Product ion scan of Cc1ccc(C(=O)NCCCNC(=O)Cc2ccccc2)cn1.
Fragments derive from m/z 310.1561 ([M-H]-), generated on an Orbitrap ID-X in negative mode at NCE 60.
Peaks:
high (30-100%): 92.0499 41.9980
mid (5-30%): 192.1132 91.0546 99.0556
